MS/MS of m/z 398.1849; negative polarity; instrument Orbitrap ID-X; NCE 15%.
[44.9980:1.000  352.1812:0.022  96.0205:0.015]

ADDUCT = [M+HCOO]-
CANDIDATE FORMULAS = C16H32FNO2S2 (+2.4 ppm), C10H25FN9O2P (+4.0 ppm), C19H23N5O2 (+4.3 ppm), C15H28FNO7 (+4.9 ppm); 16 CHNOPSFCl formulas within 5 ppm
FORMULA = C19H23N5O2
